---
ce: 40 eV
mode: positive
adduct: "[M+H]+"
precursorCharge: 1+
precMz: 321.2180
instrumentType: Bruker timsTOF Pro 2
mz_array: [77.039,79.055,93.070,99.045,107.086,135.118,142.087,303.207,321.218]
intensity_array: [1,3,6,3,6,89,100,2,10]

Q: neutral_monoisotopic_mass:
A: 320.2100
Q: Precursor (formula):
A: C18H29N2O3+
Q: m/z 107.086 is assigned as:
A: C8H11+
Q: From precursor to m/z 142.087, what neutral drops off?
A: C11H17NO
Q: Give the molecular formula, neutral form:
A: C18H28N2O3
Q: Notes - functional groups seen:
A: carboxylic acid, amide, tertiary amine, piperidine
Q: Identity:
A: 1-{[(adamantan-2-yl)carbamoyl]methyl}piperidine-4-carboxylic acid
Q: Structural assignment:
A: O=C(CN1CCC(C(=O)O)CC1)NC1C2CC3CC(C2)CC1C3
